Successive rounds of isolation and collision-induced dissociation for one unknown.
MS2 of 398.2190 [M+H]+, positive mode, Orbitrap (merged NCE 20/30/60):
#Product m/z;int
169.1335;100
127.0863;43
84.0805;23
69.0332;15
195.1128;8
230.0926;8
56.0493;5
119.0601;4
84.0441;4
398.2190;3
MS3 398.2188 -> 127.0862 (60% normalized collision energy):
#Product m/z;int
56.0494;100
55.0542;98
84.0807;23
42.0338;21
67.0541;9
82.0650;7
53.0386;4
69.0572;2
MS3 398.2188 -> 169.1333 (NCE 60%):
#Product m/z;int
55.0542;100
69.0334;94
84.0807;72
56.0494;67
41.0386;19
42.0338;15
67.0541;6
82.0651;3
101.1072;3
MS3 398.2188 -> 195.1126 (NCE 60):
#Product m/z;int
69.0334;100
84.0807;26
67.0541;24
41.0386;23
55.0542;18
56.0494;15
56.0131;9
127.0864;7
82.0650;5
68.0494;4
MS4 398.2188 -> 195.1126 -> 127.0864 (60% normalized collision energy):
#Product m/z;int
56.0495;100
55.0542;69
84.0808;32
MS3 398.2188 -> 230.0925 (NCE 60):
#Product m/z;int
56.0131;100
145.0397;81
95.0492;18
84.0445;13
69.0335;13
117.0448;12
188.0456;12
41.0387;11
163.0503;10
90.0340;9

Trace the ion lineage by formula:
C21H28N5O3+ -(C15H17N3O2)-> C6H11N2O+
C21H28N5O3+ -(C12H11N3O2)-> C9H17N2O+
C21H28N5O3+ -(C11H13N3O)-> C10H15N2O2+ -(C4H4O)-> C6H11N2O+
C21H28N5O3+ -(C9H16N2O)-> C12H12N3O2+
Formula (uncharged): C21H27N5O3. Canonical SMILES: CC(CNC(=O)N1CCC(NC(=O)C2CC2)CC1)c1nc(-c2ccccc2)no1.
